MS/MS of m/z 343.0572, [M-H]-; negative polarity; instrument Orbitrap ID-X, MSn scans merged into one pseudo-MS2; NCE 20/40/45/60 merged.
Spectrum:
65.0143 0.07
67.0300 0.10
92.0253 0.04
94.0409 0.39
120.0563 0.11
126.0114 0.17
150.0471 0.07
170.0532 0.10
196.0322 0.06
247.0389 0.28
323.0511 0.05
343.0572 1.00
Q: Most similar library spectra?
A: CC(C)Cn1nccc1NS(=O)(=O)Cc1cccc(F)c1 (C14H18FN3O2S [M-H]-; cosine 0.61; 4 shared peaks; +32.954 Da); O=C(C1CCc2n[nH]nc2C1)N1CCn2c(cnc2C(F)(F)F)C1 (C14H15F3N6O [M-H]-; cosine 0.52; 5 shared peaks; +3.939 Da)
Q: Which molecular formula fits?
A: C14H12ClF3N4O
Q: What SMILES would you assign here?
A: O=C(Nc1ccc(Cl)cc1)c1cnn2c1NCCC2C(F)(F)F
Q: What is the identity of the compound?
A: N-(4-chlorophenyl)-7-(trifluoromethyl)-4H,5H,6H,7H-pyrazolo[1,5-a]pyrimidine-3-carboxamide
